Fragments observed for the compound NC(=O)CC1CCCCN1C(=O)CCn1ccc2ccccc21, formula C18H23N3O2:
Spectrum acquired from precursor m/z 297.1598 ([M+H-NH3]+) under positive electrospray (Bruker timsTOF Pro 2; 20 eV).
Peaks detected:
84.0811 <18> C5H10N+
130.0649 <26> C9H8N+
130.0732 <6> C5H10N2O2+
172.0786 <5>
255.1492 <100> C16H19N2O+
297.1616 <12> C18H21N2O2+
